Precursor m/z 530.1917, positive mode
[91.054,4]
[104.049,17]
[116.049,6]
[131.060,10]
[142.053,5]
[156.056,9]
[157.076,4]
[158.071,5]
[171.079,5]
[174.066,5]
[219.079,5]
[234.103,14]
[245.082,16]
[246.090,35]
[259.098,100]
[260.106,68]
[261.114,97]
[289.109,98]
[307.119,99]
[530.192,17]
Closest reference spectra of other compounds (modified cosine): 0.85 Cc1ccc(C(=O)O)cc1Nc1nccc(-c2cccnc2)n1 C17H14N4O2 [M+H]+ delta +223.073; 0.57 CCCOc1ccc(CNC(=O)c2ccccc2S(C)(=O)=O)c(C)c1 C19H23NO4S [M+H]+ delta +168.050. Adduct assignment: [M+H]+. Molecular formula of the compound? C28H22F3N7O. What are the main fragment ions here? 289.109 C17H13N4O+, 261.114 C16H13N4+, 259.098 C16H11N4+. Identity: Nilotinib. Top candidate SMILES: Cc1cn(-c2cc(NC(=O)c3ccc(C)c(Nc4nccc(-c5cccnc5)n4)c3)cc(C(F)(F)F)c2)cn1. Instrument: Orbitrap ID-X, MSn scans merged into one pseudo-MS2. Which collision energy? NCE 20/30/40/60 merged.
